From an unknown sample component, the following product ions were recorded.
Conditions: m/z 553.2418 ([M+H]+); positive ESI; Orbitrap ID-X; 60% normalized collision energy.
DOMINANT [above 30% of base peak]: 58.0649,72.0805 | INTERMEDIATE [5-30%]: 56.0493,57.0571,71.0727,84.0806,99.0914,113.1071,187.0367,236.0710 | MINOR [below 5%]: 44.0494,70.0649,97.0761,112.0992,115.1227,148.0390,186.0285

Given [M+H]+, one obtains M = 553.2418 - 1.0073 = 552.2345 Da.
Filtering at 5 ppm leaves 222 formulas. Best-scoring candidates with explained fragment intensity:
C28H28N10O3 -0.1 ppm, 100%
C20H29F5N10O3 +0.2 ppm, 100%
C30H31F3N4O3 -0.5 ppm, 100%
NOTE: C30H31F3N4O3 and C28H28N10O3 tie on coverage -> reporting C30H31F3N4O3 (-0.5 ppm, RDBE 16)
Diagnostic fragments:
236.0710 C15H10NO2+, loss of C15H22F3N3O
187.0367 C9H6F3O+, loss of C21H26N4O2
113.1071 C6H13N2+, loss of C24H19F3N2O3
99.0914 C5H11N2+, loss of C25H21F3N2O3
72.0805 C4H10N+, loss of C26H22F3N3O3
58.0649 C3H8N+, loss of C27H24F3N3O3
56.0493 C3H6N+, loss of C27H26F3N3O3
Fragment-to-structure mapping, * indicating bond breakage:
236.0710 *c1ccc(C)c(Oc2ccc3c(c2)CC(=O)N3)c1
187.0367 *Cc1ccc(C(*)=O)cc1C(F)(F)F
113.1071 *N1CCN(CC)CC1
The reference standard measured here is DDR1-IN-1, C30H31F3N4O3, CCN1CCN(Cc2ccc(C(=O)Nc3ccc(C)c(Oc4ccc5c(c4)CC(=O)N5)c3)cc2C(F)(F)F)CC1.
Which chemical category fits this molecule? Anilides
